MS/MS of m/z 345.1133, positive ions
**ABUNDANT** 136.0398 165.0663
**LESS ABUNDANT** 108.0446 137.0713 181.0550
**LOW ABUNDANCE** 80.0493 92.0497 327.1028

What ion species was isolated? [M+H]+. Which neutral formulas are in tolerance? C11H19ClF2N4O4 (-0.8 ppm), C15H16N6O2S (+1.4 ppm), C11H18F2N2O8 (+8.4 ppm); 93 CHNOPSFCl formulas within 10 ppm. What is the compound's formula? C15H16N6O2S. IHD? 11. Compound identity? 2,5,6-trimethyl-N-[4-(1-methyl-1H-pyrazol-4-yl)-1,3-thiazol-2-yl]-3-oxo-2,3-dihydropyridazine-4-carboxamide. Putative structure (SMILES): Cc1nn(C)c(=O)c(C(=O)Nc2nc(-c3cnn(C)c3)cs2)c1C. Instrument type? Bruker timsTOF Pro 2. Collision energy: 40 eV. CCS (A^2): 182.7.
